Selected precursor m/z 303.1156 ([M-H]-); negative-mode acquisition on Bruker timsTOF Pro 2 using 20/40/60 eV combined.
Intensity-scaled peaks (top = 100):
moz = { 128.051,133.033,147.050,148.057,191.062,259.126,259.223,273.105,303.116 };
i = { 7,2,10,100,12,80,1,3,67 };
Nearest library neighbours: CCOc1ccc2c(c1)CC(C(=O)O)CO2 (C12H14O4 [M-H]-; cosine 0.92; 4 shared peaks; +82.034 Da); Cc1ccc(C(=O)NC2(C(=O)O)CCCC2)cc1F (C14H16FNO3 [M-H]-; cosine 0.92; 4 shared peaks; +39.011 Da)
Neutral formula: C16H17FN2O3
Ion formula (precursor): C16H16FN2O3-
Q: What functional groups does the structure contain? carboxylic acid; amide; benzene ring; indole; pyrrolidine; aryl fluoride
SMILES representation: Cc1ccc(F)c2[nH]c(C(=O)N3CCC(C)(C(=O)O)C3)cc12
